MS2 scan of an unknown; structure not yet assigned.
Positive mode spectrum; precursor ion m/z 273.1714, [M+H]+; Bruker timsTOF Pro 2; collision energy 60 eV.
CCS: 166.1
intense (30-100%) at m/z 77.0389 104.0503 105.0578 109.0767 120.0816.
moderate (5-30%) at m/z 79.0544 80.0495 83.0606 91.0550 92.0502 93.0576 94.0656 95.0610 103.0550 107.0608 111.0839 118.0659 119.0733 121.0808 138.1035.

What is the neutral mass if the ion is [M+H]+? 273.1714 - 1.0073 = 272.1641 Da.
Mass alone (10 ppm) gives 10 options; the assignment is C15H20N4O, error +1.5 ppm, RDBE 8.
My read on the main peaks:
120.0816 C8H10N+, loss of C7H11N3O
118.0659 C8H8N+, loss of C7H13N3O
109.0767 C6H9N2+, loss of C9H12N2O
105.0578 C7H7N+, loss of C8H14N3O
104.0503 C7H6N+, loss of C8H15N3O
103.0550 C8H7+, loss of C7H14N4O
95.0610 C5H7N2+, loss of C10H14N2O
91.0550 C7H7+, loss of C8H14N4O
77.0389 C6H5+, loss of C9H16N4O; phenyl
Taken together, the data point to 2-[methyl(phenyl)amino]-N-(1,3,5-trimethyl-1H-pyrazol-4-yl)acetamide (C15H20N4O; c1(C)c(NC(=O)CN(C)c2ccccc2)c(C)nn1C).
